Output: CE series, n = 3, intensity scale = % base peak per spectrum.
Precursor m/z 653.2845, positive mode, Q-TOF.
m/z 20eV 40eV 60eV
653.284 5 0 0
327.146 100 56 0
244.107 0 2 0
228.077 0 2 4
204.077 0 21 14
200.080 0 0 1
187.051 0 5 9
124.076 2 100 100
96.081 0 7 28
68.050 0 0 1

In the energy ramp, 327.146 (C17H19N4O3+) starts as the base peak and 124.076 (C7H10NO+) ends as it.
{"adduct": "[2M+H]+", "fragments": "327.146 C17H19N4O3+; 204.077 C10H10N3O2+; 124.076 C7H10NO+; 96.081 C6H10N+", "formula": "C17H18N4O3", "smiles": "Cc1nnc(-c2cccc(C(=O)NC3CC(=O)N(C4CC4)C3)c2)o1"}
